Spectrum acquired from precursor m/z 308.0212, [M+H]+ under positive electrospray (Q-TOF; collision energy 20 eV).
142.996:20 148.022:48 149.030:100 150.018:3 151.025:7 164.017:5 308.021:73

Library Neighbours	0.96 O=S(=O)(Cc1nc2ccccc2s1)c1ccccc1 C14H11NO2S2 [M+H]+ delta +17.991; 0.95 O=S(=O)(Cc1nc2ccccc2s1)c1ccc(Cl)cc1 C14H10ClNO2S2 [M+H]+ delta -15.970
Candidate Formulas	C6H12ClF2N5OS2 (-0.2 ppm), C14H10FNO2S2 (+0.7 ppm), C12H7FN3O4P (-6.2 ppm), C13H7ClFN3O3 (-6.8 ppm), C14H5N5O2S (-8.1 ppm); 67 CHNOPSFCl formulas within 10 ppm
Formula	C14H10FNO2S2
Fragments	149.030 C8H7NS+; 142.996 C6H4FOS+
Smiles	C(c1nc2ccccc2s1)S(=O)(=O)c1ccc(F)cc1
